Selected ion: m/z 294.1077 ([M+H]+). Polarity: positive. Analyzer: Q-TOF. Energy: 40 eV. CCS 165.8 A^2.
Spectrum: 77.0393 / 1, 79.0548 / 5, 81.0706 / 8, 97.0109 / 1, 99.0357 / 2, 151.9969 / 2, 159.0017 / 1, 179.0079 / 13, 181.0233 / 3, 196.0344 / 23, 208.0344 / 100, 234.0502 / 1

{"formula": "C14H16FN3OS", "smiles": "OC1CCCC1CNc1ncc(F)c(-c2ccsc2)n1"}
